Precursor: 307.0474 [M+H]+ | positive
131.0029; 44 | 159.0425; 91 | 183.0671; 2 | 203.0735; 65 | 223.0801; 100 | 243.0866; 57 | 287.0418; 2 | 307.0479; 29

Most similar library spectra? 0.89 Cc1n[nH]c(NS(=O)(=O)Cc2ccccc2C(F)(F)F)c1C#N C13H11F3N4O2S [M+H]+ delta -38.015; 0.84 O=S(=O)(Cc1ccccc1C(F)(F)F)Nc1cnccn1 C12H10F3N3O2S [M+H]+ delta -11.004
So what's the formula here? C10H9F3N4O2S
Which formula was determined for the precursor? C10H10F3N4O2S+
Assign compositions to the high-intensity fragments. 159.0425 C8H6F3+, 131.0029 C2H3N4OS+
In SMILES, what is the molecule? O=S(=O)(Cc1ccccc1C(F)(F)F)Nc1nnc[nH]1
Instrument: Bruker timsTOF Pro 2
Which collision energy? 20 eV
CCS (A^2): 155.4
